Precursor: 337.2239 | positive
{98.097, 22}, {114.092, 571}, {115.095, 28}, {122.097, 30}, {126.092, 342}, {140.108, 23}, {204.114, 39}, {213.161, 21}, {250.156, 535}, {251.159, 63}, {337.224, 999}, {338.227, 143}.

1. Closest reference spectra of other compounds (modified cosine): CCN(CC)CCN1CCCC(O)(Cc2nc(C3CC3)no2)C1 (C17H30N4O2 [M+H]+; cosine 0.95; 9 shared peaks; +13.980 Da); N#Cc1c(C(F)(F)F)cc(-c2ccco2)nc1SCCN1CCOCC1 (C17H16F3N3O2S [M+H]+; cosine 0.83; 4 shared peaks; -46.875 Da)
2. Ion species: [M+H]+
3. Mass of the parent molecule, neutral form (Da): 336.2161
4. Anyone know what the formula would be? C17H28N4O3
5. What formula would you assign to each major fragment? 250.156 C13H20N3O2+; 126.092 C7H12NO+; 114.092 C6H12NO+
6. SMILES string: OC1(Cc2nc(C3CC3)no2)CCCN(CCN2CCOCC2)C1
7. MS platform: Bruker timsTOF Pro 2
8. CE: 20/40/60 eV combined
9. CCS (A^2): 179.7
